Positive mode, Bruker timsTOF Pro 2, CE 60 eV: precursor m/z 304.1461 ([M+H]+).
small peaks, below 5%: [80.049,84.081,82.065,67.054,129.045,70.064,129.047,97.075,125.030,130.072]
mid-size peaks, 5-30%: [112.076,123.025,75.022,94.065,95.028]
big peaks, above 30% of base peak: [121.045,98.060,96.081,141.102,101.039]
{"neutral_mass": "303.1383", "fragments": "141.102 C7H13N2O+; 112.076 C6H10NO+; 98.060 C5H8NO+; 96.081 C6H10N+; 75.022 C6H3+", "formula": "C16H18FN3O2", "rdbe": "9", "smiles": "NC(=O)C1CCN(Cc2ncc(-c3ccc(F)cc3)o2)CC1"}
